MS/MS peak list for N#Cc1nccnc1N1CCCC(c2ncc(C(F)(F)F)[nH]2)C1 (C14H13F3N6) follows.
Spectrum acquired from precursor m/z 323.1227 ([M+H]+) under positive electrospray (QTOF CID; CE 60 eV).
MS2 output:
Abundant: 143.042 [C6H5F2N2+] 168.049 149.033 [C5H4F3N2+] 79.029 [C4H3N2+] 147.067 [C7H7N4+] 187.048 [C8H6F3N2+] 106.040 [C5H4N3+] 132.066 183.073 [C9H9F2N2+] 157.058 [C7H7F2N2+] 163.067 [C9H8FN2+] 133.051 [C6H5N4+]
